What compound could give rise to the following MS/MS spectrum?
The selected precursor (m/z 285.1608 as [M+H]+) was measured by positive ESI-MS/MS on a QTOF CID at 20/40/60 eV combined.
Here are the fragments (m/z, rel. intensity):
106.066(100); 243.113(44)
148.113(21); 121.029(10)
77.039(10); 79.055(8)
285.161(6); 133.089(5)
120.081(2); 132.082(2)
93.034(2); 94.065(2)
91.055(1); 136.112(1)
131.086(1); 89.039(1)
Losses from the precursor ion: C3H6 (propene) to 243.113. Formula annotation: C17H20N2O2. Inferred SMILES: CC(C)Nc1cccc(CNC(=O)c2cccc(O)c2)c1. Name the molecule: 3-hydroxy-N-({3-[(propan-2-yl)amino]phenyl}methyl)benzamide.
